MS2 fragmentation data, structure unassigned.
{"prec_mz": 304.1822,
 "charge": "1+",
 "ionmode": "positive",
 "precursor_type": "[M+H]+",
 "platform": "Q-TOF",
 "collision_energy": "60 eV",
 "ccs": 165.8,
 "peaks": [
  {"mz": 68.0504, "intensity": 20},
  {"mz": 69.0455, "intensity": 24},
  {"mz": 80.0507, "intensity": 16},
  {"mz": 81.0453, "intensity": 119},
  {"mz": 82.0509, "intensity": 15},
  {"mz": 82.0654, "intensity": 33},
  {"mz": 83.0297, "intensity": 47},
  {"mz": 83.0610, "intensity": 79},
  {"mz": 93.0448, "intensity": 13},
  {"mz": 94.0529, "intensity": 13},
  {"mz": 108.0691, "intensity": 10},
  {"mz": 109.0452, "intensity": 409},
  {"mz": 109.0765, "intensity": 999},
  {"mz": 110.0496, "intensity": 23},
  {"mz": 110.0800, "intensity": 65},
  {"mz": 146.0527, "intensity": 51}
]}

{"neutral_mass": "303.1747", "precursor_ion": "C17H23FN3O+", "fragments": "146.0527 C10H7F+; 109.0765 C6H9N2+; 109.0452 C7H6F+; 83.0610 C4H7N2+; 82.0654 C5H8N+", "diagnostic_ions": "109.0452 = fluorobenzyl", "formula": "C17H22FN3O", "rdbe": "8", "groups": "amide, benzene ring, imidazole, aryl fluoride", "smiles": "CC(CC(=O)NC(C)c1nccn1C)Cc1cccc(F)c1"}
